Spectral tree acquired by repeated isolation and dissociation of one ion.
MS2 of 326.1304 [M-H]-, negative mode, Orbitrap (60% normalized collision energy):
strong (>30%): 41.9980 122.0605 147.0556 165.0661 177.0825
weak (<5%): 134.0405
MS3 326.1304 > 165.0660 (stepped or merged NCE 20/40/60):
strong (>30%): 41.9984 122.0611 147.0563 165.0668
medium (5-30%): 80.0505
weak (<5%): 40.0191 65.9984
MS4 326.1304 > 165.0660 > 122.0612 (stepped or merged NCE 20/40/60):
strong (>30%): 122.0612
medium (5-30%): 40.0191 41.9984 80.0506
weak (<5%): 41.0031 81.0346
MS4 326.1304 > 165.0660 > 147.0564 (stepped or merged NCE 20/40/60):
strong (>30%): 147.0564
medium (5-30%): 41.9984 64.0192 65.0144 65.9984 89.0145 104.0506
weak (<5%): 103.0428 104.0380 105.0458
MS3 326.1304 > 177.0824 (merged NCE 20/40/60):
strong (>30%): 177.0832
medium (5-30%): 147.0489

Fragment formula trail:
C18H17FN3O2- -(C10H8FN)-> C8H9N2O2- -(CHNO)-> C7H8NO-
C18H17FN3O2- -(C10H8FN)-> C8H9N2O2- -(H2O)-> C8H7N2O-
C18H17FN3O2- -(C8H7NO2)-> C10H10FN2-
FORMULA: C18H18FN3O2
SMILES: Cc1cc(C)c(C(=O)NCCc2c[nH]c3ccc(F)cc23)c(=O)[nH]1
